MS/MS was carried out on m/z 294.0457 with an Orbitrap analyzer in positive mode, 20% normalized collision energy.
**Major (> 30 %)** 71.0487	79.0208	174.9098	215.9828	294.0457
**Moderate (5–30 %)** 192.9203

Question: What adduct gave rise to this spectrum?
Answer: [M+Na]+
Question: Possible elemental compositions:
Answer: C9H5N9O2 (-0.5 ppm), C11H8F3N3O2 (-1.4 ppm), C6H14FN5O2S2 (-3.0 ppm), C13H12ClF2NO (-3.9 ppm); 16 CHNOPSFCl formulas within 5 ppm
Question: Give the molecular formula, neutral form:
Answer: C11H8F3N3O2
Question: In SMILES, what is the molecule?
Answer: C1CC1c1cc(C(F)(F)F)n2nc(C(=O)O)cc2n1
